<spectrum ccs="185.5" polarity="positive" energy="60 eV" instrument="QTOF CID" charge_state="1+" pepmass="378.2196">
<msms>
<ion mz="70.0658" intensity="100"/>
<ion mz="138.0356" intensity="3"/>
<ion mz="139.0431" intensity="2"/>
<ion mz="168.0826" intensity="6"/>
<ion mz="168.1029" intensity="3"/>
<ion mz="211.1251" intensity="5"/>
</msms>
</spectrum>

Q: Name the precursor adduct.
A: [M+H]+
Q: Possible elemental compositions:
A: C20H28FN3O3 (+2.3 ppm), C16H32F4NO2P (+4.4 ppm), C13H25F2N9O2 (+6.4 ppm), C18H36NO3PS (-8.0 ppm); 43 CHNOPSFCl formulas within 10 ppm
Q: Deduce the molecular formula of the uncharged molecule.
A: C20H28FN3O3
Q: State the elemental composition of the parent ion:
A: C20H29FN3O3+
Q: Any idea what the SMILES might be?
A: COc1cc(F)ccc1N1CCN(C(=O)C2CCCN2C(=O)C(C)C)CC1
